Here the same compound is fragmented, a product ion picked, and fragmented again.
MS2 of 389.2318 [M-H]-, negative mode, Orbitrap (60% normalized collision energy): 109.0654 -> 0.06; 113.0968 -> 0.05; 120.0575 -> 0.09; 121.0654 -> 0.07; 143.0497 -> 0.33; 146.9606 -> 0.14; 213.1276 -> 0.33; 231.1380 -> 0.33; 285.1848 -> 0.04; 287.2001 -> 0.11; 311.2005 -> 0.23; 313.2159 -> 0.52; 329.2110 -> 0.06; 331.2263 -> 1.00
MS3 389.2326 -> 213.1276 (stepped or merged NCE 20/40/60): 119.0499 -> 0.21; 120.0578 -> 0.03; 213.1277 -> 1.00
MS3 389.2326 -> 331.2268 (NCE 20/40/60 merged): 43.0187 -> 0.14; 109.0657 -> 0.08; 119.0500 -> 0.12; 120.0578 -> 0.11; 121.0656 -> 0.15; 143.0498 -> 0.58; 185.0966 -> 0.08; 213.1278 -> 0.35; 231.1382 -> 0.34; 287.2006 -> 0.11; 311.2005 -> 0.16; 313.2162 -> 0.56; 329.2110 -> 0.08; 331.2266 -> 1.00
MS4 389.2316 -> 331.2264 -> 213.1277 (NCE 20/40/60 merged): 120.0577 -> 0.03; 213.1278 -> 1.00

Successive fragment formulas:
C23H33O5- -(C8H16O4)-> C15H17O-
C23H33O5- -(C2H2O2)-> C21H31O3- -(C6H14O2)-> C15H17O-
{"formula": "C23H34O5", "class": "Benzene and substituted derivatives / Phenoxyacetic acid derivatives", "smiles": "CCCCCC(O)CCC1C(O)CC2Cc3c(cccc3OCC(=O)O)CC21", "name": "Treprostinil"}
